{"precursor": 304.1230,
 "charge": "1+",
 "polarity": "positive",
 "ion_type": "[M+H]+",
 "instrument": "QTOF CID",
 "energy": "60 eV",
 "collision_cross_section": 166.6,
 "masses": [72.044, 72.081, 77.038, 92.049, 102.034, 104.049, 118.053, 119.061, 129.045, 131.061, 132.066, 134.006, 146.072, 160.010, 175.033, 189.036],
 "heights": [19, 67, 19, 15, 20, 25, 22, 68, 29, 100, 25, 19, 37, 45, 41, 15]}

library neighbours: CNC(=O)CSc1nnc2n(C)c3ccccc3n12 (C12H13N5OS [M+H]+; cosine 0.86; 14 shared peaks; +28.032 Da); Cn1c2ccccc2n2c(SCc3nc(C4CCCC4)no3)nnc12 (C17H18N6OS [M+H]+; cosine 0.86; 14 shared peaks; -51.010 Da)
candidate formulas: C8H16F3N5O4 (+0.9 ppm), C14H17N5OS (+1.1 ppm), C12H19FN3O3P (+3.0 ppm), C11H23F2NO2S2 (+6.3 ppm), C10H19F2NO7 (+9.1 ppm); 35 CHNOPSFCl formulas within 10 ppm
formula: C14H17N5OS
precursor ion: C14H18N5OS+
groups: amide, thioether, benzene ring, imidazole
smiles: n1nc(SC(C)C(=O)N(C)C)n2c3ccccc3n(C)c12
